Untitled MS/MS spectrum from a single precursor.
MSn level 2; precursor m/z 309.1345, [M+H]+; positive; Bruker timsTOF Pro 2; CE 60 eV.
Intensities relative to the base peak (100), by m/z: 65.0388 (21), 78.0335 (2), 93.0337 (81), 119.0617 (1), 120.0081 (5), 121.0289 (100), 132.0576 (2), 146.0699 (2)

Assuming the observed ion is [M+H]+, M is 309.1345 - 1.0073 = 308.1272 Da.
Candidate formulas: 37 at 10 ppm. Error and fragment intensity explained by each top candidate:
C17H16N4O2 -0.3 ppm, 100%
C12H17ClN8 +2.4 ppm, 100%
C14H17FN4O3 -4.0 ppm, 100%
C17H16N4O2 and C12H17ClN8 explain the fragments about equally well. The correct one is C17H16N4O2 (-0.3 ppm, RDBE 12).
Proposed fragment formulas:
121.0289 C7H5O2+, loss of C10H12N4
93.0337 C6H5O+, loss of C11H12N4O
65.0388 C5H5+, loss of C12H12N4O2
We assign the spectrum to 5-[4-(4-hydroxybenzoyl)piperazin-1-yl]pyridine-2-carbonitrile, formula C17H16N4O2, SMILES N#Cc1ccc(N2CCN(C(=O)c3ccc(O)cc3)CC2)cn1.
